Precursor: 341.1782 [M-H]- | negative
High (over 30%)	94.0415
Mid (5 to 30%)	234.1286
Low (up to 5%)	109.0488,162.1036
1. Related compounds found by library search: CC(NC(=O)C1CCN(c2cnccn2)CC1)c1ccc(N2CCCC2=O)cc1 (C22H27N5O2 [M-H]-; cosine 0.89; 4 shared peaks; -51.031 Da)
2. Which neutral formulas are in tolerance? C19H23FN4O (-0.3 ppm), C13H31ClN4O2S (-0.4 ppm), C11H27FN6O3S (+1.6 ppm), C15H31FO5S (-6.3 ppm), C19H26N4S (-6.8 ppm); 41 CHNOPSFCl formulas within 10 ppm
3. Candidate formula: C19H23FN4O
4. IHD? 10
5. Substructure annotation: amide; benzene ring; piperidine; aryl fluoride
6. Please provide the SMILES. Cc1ccc(C(C)NC(=O)C2CCN(c3cnccn3)CC2)cc1F
7. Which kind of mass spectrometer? Bruker timsTOF Pro 2
8. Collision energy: 40 eV
9. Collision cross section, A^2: 189.5
